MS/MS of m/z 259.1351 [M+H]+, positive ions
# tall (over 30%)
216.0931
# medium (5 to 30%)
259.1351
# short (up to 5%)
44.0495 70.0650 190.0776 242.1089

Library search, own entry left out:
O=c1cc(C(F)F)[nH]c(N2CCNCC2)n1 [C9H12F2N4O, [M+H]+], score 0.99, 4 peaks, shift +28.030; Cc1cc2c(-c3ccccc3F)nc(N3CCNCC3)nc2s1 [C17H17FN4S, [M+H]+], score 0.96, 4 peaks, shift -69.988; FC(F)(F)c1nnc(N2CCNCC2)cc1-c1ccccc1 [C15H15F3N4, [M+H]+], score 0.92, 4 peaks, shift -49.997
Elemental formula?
C14H15FN4
Annotate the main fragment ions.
216.0931 C12H11FN3+, 70.0650 C4H8N+
Tentative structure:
Fc1ccc(-c2cncc(N3CCNCC3)n2)cc1
Instrument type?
Orbitrap ID-X
Collision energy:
30% (normalized)
